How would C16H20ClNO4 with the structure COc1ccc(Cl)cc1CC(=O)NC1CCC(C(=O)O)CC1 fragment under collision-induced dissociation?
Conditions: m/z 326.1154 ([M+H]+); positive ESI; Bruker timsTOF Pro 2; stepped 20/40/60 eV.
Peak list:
0-5%: 99.000 | 5-30%: 79.054; 89.039; 91.054; 109.065; 127.031; 127.076; 144.102; 200.048 | 30-100%: 81.070; 125.016; 126.092; 155.026; 326.116
CCS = 181.9
